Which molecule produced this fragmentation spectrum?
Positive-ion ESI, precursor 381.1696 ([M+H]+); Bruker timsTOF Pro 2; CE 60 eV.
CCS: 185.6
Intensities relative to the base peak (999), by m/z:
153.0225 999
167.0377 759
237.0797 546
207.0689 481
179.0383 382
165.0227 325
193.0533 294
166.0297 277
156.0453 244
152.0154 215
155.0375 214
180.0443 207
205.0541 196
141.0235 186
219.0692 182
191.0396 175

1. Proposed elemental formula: C18H25ClN4O3
2. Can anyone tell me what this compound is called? {1-[4-chloro-2-({[3-(2-methoxyethyl)-1,2,4-oxadiazol-5-yl]methyl}amino)phenyl]piperidin-4-yl}methanol
3. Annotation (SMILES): COCCc1noc(CNc2cc(Cl)ccc2N2CCC(CO)CC2)n1
